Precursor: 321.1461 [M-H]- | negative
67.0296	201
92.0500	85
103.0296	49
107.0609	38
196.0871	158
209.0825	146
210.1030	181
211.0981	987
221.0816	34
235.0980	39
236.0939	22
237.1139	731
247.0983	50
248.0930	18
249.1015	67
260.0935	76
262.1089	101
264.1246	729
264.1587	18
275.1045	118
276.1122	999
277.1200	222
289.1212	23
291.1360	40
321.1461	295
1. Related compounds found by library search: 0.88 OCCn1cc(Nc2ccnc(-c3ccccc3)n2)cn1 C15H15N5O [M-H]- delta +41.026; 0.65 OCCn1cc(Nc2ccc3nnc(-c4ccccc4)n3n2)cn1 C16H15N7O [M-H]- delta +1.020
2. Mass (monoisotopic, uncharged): 322.1542
3. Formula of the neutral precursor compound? C17H18N6O
4. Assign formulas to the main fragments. 277.1200 C15H13N6-; 211.0981 C12H11N4-; 209.0825 C12H9N4-; 196.0871 C12H10N3-; 67.0296 C3H3N2-
5. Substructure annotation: alcohol, pyridine, pyrazole, pyrimidine
6. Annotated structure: c1(-c2nc3c(c(Nc4cnn(CCO)c4)n2)CCC3)cccnc1
7. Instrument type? Orbitrap ID-X
8. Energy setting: NCE 45
